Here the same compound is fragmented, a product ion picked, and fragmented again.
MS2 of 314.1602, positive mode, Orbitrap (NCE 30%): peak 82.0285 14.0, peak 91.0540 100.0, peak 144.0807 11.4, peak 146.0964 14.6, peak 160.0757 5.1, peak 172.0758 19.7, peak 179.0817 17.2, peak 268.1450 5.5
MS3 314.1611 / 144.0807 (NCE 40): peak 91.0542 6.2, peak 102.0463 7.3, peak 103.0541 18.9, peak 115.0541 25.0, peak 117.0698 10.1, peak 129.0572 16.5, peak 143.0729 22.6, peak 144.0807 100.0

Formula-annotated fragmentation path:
C16H20N5O2+, minus C6H10N4O2 gives C10H10N+
- What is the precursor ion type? [M+H]+
- Which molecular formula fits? C16H19N5O2
- Write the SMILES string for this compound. Cn1cc(C(=O)NCC2CC(=O)N(Cc3ccccc3)C2)nn1
